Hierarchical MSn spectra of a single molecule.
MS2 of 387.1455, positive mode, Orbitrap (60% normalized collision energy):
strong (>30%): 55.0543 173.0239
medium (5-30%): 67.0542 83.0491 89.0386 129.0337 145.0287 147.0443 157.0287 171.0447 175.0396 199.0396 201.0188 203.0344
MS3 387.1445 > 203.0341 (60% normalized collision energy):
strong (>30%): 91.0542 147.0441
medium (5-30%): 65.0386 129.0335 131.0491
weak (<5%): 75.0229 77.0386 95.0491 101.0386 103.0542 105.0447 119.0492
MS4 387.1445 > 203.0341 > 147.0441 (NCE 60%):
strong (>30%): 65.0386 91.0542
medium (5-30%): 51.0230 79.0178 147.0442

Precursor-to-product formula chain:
C21H23O7+ -(C10H16O3)-> C11H7O4+ -(C2O2)-> C9H7O2+
- Ion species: [M+H]+
- Chemical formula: C21H22O7
- Elucidated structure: CC=C(C)C(=O)OC(COc1c2occc2cc2ccc(=O)oc12)C(C)(C)O
- Known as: Tomasin
